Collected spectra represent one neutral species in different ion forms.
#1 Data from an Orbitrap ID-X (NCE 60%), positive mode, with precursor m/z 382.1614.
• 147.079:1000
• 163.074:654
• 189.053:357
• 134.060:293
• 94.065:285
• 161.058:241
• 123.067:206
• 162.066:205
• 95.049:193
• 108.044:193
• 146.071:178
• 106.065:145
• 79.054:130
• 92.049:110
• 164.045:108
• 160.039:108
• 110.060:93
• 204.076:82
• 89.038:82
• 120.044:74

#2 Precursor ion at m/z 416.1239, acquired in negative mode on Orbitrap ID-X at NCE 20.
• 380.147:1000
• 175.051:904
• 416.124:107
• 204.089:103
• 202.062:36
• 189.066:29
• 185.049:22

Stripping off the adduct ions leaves 381.1541 from 382.1614 as [M+H]+, 381.1545 from 416.1239 as [M+Cl]-.
- Formula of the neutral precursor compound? C18H19N7O3
- Peak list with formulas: from the [M+Cl]- precursor, 380.147 C18H18N7O3-; 204.089 C9H10N5O-; 175.051 C9H7N2O2-
- Structure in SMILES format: COc1ccc(NC(=O)NCc2cccc(C(N)=O)c2)cc1-n1nnnc1C
